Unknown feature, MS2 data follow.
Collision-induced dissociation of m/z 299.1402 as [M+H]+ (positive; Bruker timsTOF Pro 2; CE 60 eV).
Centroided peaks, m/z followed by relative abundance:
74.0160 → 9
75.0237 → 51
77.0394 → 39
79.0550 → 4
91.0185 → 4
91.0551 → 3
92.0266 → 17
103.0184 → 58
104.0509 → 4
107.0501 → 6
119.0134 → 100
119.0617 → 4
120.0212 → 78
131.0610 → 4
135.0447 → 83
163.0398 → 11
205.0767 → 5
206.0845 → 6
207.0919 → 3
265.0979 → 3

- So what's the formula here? C17H18N2O3
- Propose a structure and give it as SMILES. COC(=O)c1cccc(C(=O)Nc2ccccc2N(C)C)c1
